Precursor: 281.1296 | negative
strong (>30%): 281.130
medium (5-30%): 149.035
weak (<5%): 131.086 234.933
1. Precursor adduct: [M-H]-
2. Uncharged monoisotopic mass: 282.1368
3. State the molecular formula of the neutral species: C17H18N2O2
4. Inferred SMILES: CC1(c2ccccc2)CC1C(=O)NCc1cncc(O)c1
5. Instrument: Orbitrap ID-X
6. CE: NCE 20
